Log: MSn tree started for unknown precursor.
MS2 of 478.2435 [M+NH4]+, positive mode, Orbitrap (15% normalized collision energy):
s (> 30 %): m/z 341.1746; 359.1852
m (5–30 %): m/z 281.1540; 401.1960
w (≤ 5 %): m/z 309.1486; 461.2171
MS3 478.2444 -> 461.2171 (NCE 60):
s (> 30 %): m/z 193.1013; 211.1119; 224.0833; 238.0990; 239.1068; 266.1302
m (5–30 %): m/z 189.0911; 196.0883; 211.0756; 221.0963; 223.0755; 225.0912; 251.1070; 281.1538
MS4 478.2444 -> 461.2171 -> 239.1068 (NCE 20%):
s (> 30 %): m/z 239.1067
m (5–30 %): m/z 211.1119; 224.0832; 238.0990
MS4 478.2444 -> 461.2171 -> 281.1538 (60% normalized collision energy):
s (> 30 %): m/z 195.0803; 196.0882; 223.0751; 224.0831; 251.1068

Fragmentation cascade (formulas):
C25H36NO8+ -(H3N)-> C25H33O8+ -(C9H18O6)-> C16H15O2+
C25H36NO8+ -(H3N)-> C25H33O8+ -(C6H12O6)-> C19H21O2+
Formula: C25H32O8
Class: Prenol lipids / Diterpenoids
Smiles: CC(=O)OC1CCC(C)(C(=O)OC)C2C(OC(C)=O)C(=O)c3cc(C(C)C)cc(O)c3C12C
